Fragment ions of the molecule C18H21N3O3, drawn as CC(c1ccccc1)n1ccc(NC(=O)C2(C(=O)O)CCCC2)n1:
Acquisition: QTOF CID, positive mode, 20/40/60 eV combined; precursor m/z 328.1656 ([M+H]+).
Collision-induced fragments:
# major (30-100%)
105.070 [C8H9+],224.104 [C10H14N3O3+]
# moderate (5-30%)
77.039 [C6H5+],84.056 [C3H6N3+],103.054 [C8H7+],110.035 [C4H4N3O+],206.093 [C10H12N3O2+],328.166 [C18H22N3O3+]
CCS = 179.3
